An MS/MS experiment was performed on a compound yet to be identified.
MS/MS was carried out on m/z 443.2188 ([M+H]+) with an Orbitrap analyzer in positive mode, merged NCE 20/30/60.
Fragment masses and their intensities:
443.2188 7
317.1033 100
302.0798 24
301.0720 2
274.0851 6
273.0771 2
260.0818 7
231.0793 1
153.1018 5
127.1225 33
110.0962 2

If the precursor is [M+H]+, then M = 443.2188 - 1.0073 = 442.2115 Da.
The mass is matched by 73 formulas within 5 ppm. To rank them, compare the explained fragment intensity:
C25H26N6O2 -0.5 ppm, 79%
C21H31FN2O7 0.0 ppm, 74%
C22H30ClF3N4 +0.9 ppm, 74%
Selected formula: C25H26N6O2 (error -0.5 ppm, RDBE 16).
Can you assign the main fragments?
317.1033 C18H13N4O2+, loss of C7H14N2
302.0798 C17H10N4O2+, loss of C8H17N2
260.0818 C16H10N3O+, loss of C9H17N3O
153.1018 C8H13N2O+, loss of C17H14N4O
127.1225 C7H15N2+, loss of C18H12N4O2
For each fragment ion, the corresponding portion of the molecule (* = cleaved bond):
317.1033 *C(=O)Nc1cc2c(Nc3cccc(C#C)c3)ncnc2cc1OC
302.0798 *Oc1cc2ncnc(Nc3cccc(C#C)c3)c2cc1NC(*)=O
260.0818 *Oc1cc2ncnc(Nc3cccc(C#C)c3)c2cc1*
153.1018 *C(=O)N1CC2CCN(C)C2C1
The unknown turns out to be Theliatinib; its formula is C25H26N6O2 and its SMILES is C#Cc1cccc(Nc2ncnc3cc(OC)c(NC(=O)N4CC5CCN(C)C5C4)cc23)c1.
